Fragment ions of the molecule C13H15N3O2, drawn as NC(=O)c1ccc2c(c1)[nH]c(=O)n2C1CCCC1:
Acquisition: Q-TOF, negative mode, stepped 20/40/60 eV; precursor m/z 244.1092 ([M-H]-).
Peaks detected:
244.110	999	C13H14N3O2-
216.114	33	C12H14N3O-
176.046	509	C8H6N3O2-
175.038	123	C8H5N3O2-
173.060	24
158.036	211	C8H4N3O-
133.041	262	C7H5N2O-
132.033	37	C7H4N2O-
CCS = 158.9
